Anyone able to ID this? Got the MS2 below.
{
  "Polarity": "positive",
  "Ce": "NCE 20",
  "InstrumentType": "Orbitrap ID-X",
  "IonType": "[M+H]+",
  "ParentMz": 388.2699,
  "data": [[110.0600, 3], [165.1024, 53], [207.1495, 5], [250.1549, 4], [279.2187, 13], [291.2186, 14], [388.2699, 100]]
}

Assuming [M+H]+, what neutral mass results? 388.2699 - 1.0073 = 387.2626 Da.
For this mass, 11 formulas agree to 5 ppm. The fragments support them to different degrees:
C16H34ClN9 +0.1 ppm, 97%
C18H37ClF3N3 -0.5 ppm, 63%
C21H41NOS2 -0.9 ppm, 32%
C21H33N5O2 -2.1 ppm, 100%
C12H35FN9O2P -2.4 ppm, 34%
Second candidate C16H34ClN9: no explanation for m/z 110.0600. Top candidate C21H33N5O2: C6H8NO+.
Fragment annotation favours C21H33N5O2, with a -2.1 ppm error and RDBE of 8.
MS2 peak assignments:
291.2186 C16H27N4O+, loss of C5H7NO
279.2187 C15H27N4O+, loss of C6H7NO
250.1549 C13H20N3O2+, loss of C8H14N2
207.1495 C12H19N2O+, loss of C9H15N3O
165.1024 C9H13N2O+, loss of C12H21N3O
Annotation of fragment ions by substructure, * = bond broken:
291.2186 *CN1CCC(CNC(=O)c2cn(C)nc2C(C)(C)C)CC1
279.2187 *N1CCC(CNC(=O)c2cn(C)nc2C(C)(C)C)CC1
250.1549 *C(=O)NCC1CCN(Cc2nc(C)c(C)o2)CC1
207.1495 *CC1CCN(Cc2nc(C)c(C)o2)CC1
Formula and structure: C21H33N5O2; CC(C)(C)c1nn(C)cc1C(=O)NCC1CCN(Cc2nc(C)c(C)o2)CC1
